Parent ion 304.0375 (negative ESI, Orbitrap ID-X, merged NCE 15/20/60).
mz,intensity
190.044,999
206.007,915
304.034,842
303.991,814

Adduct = [M-H]-
Formula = C15H12ClNO4
Precursor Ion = C15H11ClNO4-
Smiles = O=C(O)c1cc(NCc2ccc3c(c2)OCO3)ccc1Cl
